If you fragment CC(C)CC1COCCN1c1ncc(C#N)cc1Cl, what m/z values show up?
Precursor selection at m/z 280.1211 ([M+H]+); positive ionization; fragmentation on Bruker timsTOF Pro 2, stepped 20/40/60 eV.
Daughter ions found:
m/z:118.0443 | height:12; m/z:136.9904 | height:11 | ion:C6H2ClN2+; m/z:144.0561 | height:12 | ion:C8H6N3+; m/z:153.0220 | height:17 | ion:C7H6ClN2+; m/z:154.0175 | height:15 | ion:C6H5ClN3+; m/z:180.0331 | height:100 | ion:C8H7ClN3+; m/z:280.1219 | height:7 | ion:C14H19ClN3O+
Collision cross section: 163.2
